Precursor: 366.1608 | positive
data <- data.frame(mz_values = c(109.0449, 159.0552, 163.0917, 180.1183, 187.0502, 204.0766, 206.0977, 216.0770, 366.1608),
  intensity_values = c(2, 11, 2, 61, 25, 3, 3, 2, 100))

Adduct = [M+H]+
Neutral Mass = 365.1540
Formula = C21H20FN3O2
Smiles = O=C(Cc1n[nH]c(=O)c2ccccc12)N1CCCC1Cc1ccc(F)cc1
Instrument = Orbitrap ID-X
Collision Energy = NCE 20
